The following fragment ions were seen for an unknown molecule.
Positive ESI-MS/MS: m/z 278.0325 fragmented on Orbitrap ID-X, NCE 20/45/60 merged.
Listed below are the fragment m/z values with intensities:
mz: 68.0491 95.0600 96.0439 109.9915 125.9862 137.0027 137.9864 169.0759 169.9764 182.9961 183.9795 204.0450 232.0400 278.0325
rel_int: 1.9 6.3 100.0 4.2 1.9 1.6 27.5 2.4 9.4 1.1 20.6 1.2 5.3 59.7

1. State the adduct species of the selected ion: [M+H]+
2. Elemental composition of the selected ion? C12H9ClN3O3+
3. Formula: C12H8ClN3O3
4. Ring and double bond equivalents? 10
5. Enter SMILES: O=C(Nc1ccncc1)c1cc([N+](=O)[O-])ccc1Cl
